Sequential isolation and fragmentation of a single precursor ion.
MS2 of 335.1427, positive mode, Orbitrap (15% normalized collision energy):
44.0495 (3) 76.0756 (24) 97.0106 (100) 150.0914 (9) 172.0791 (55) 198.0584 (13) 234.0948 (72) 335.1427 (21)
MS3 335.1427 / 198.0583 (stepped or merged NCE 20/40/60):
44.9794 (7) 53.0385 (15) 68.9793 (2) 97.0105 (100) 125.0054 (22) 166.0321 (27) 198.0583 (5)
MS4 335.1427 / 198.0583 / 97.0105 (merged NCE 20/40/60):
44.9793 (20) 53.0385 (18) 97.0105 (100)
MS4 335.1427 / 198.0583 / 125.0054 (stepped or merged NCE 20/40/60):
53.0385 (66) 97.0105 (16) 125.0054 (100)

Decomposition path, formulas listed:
C17H23N2O3S+, minus C8H11NO gives C9H12NO2S+, minus C4H7NO2 gives C5H5S+
C17H23N2O3S+, minus C8H11NO gives C9H12NO2S+, minus C3H7NO gives C6H5OS+
- What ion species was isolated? [M+H]+
- What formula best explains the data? C17H22N2O3S
- SMILES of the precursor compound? CCOc1ccccc1NC(=O)N(CCOC)Cc1ccsc1
